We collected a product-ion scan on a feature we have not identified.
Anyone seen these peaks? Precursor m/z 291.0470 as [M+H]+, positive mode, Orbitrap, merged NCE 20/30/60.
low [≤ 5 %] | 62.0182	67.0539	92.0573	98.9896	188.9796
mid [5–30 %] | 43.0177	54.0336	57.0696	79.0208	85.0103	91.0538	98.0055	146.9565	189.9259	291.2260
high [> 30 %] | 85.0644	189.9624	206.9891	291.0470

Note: [M+H]+ assumed; M = 291.0470 - 1.0073 = 290.0397 Da.
Searched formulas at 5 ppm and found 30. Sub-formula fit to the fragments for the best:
C10H14N2O4S2 +0.8 ppm, 97%
C6H10F3N4O4P +1.9 ppm, 81%
C11H13ClFN2O2P +3.5 ppm, 84%
Note: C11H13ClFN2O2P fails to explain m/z 85.0103, but C10H14N2O4S2 accounts for it as C4H5S+.
Scoring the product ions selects C10H14N2O4S2 (mass error +0.8 ppm, RDBE 5).
Assigned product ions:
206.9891 C5H7N2O3S2+, loss of C5H8O
189.9624 C5H4NO3S2+, loss of C5H11NO
146.9565 C4H3O2S2+, loss of C6H12N2O2
98.0055 C4H4NS+, loss of C6H11NO4S
85.0644 C5H9O+, loss of C5H6N2O3S2
85.0103 C4H5S+, loss of C6H10N2O4S
57.0696 C4H9+, loss of C6H6N2O4S2; butyl cation
54.0336 C3H4N+, loss of C7H11NO4S2
43.0177 C2H3O+, loss of C8H12N2O3S2
Pretty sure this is CC1(NC(=O)c2csc(S(N)(=O)=O)c2)CCOC1 - formula checks out as C10H14N2O4S2.
